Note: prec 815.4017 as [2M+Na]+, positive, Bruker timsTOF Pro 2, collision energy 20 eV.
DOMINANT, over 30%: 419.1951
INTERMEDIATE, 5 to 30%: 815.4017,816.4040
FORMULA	C23H28N2O4
